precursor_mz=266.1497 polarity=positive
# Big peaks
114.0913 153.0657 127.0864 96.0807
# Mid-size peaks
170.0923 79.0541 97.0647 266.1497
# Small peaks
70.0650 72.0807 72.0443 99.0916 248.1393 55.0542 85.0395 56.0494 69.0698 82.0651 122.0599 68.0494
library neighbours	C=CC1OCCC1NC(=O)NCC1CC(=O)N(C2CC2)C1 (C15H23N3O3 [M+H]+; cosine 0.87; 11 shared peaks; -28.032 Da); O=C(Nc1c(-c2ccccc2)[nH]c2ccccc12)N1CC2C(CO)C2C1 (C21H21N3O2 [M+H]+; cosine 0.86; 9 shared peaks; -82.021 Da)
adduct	[M+H]+
neutral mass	265.1426
formula	C13H19N3O3
fragments	153.0657 C7H9N2O2+, 127.0864 C6H11N2O+, 114.0913 C6H12NO+
smiles	CC(C)c1cc(NC(=O)NC2CC3CCC2O3)no1
instrument	Orbitrap ID-X
collision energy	30% (normalized)
